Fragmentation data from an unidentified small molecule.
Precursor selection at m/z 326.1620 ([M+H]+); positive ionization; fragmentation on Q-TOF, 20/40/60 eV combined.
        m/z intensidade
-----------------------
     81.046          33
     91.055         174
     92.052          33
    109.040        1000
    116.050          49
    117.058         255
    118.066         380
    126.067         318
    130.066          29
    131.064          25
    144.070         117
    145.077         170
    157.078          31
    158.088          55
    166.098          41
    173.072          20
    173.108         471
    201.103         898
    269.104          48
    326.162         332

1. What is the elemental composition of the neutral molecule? C17H19N5O2
2. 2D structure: Cn1cnc(C(=O)NC2CC(=O)N(C3CC3)C2c2cccnc2)c1
